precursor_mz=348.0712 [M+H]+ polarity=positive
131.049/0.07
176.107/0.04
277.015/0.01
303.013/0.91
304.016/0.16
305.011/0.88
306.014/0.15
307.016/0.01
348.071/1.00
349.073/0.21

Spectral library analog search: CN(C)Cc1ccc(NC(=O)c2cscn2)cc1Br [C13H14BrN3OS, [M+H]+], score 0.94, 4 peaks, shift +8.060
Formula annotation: C16H18BrN3O
Precursor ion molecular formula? C16H19BrN3O+
Assign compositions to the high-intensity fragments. 303.013 C14H12BrN2O+; 176.107 C11H14NO+; 131.049 C9H7O+
What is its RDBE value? 9
Contained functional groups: amide; benzene ring; pyridine; aryl bromide
2D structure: CN(C)C(=O)c1cccc(CCNc2ccc(Br)cn2)c1
MS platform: Bruker timsTOF Pro 2
Collision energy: 20 eV
CCS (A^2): 169.2
